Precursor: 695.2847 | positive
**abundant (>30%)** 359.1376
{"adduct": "[2M+Na]+", "formula": "C20H20N2O3", "fragments": "359.1376 C20H20N2NaO3+", "rdbe": "12", "instrument": "Bruker timsTOF Pro 2", "collision_energy": "40 eV", "ccs": "262.9"}
